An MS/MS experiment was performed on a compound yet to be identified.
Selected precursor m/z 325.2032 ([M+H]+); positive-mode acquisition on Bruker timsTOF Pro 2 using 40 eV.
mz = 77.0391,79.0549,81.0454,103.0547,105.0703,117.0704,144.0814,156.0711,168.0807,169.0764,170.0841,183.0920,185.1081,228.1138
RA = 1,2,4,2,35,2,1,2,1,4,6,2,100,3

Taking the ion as [M+H]+, the neutral mass is 325.2032 - 1.0073 = 324.1959 Da.
10 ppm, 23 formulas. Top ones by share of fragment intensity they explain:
C19H24N4O +2.8 ppm, 99%
C9H25FN10S -2.8 ppm, 65%
C18H29ClN2O -2.8 ppm, 29%
C9H22F2N10O +4.0 ppm, 71%
C12H21FN10 +7.6 ppm, 93%
Formula C19H24N4O matches the most product ion signal (+2.8 ppm, 10 rings plus double bonds).
Given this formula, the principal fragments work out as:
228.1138 C13H14N3O+, loss of C6H11N
185.1081 C12H13N2+, loss of C7H12N2O
170.0841 C11H10N2+, loss of C8H15N2O
169.0764 C11H9N2+, loss of C8H16N2O
105.0703 C8H9+, loss of C11H16N4O
81.0454 C4H5N2+, loss of C15H20N2O
Verdict: C#CC(NC(=O)NCc1nccn1CCc1ccccc1)C(C)C (formula C19H24N4O).
